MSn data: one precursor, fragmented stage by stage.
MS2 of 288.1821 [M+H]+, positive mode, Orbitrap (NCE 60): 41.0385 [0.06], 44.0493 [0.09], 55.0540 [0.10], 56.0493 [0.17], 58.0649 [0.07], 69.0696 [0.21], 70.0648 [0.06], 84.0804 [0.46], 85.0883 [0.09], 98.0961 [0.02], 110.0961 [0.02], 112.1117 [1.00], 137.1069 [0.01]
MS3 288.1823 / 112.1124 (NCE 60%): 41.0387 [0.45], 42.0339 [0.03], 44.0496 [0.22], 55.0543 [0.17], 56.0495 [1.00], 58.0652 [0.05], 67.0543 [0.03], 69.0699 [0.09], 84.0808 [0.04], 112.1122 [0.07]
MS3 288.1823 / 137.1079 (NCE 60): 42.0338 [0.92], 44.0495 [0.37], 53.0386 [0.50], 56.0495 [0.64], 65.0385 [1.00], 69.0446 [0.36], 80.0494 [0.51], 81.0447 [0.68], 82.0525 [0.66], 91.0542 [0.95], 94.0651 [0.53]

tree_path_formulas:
C15H22N5O+, minus C8H8N4O gives C7H14N+
Neutral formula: C15H21N5O. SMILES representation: OCc1cccc(-c2cn(CCN3CCCCC3)nn2)n1.
